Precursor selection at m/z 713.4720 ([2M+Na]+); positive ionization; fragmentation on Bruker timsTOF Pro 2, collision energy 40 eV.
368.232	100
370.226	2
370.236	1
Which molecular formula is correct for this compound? C20H31N3O2
